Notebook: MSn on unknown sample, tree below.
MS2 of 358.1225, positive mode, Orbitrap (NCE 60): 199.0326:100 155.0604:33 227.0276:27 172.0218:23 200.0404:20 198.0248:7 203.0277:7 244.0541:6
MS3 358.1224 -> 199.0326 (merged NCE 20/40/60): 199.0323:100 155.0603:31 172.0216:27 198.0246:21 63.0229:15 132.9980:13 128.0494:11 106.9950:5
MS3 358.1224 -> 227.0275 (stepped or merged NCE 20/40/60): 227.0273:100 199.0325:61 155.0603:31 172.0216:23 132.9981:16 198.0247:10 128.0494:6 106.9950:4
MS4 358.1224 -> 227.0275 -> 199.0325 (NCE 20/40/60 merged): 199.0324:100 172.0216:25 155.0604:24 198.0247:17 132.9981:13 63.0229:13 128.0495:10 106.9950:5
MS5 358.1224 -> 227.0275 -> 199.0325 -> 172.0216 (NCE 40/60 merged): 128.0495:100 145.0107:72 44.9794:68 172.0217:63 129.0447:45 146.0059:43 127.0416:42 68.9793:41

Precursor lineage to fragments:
C18H20N3O3S+ -(C7H13NO3)-> C11H7N2S+
C18H20N3O3S+ -(C6H13NO2)-> C12H7N2OS+ -(CO)-> C11H7N2S+ -(CHN)-> C10H6NS+
1. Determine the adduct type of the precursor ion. [M+H]+
2. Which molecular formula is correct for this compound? C18H19N3O3S
3. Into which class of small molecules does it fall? Amino acids, peptides, and analogues
4. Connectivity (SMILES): CCC(C)C(NC(=O)c1ccc2nc(-n3cccc3)sc2c1)C(=O)O
